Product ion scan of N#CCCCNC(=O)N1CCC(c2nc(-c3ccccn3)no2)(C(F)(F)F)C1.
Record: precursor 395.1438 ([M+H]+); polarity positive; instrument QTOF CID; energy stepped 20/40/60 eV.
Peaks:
STRONG, above 30% of base peak at m/z 78.0338, 146.0361, 395.1444.
MEDIUM, 5-30% at m/z 111.0555, 132.0560, 245.0839, 265.0902, 285.0964.
CCS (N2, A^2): 181.6
